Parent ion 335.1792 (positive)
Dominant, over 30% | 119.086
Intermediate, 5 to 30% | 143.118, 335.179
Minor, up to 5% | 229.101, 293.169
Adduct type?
[M+H]+
Formulas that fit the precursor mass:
C18H26N2O2S (+1.3 ppm), C10H22N8O5 (+1.8 ppm), C13H26F4N2OS (+5.2 ppm); 39 CHNOPSFCl formulas within 10 ppm
Which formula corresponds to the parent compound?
C18H26N2O2S
Q: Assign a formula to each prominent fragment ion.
293.169 C16H25N2OS+; 143.118 C7H15N2O+; 119.086 C9H11+
What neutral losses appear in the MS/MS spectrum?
C2H2O (ketene) to 293.169
Translate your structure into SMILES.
CC(=O)NC1CCCN(C(=O)CSCc2cc(C)ccc2C)C1
Which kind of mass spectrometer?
Bruker timsTOF Pro 2
Which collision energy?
20 eV
Collision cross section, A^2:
172.9
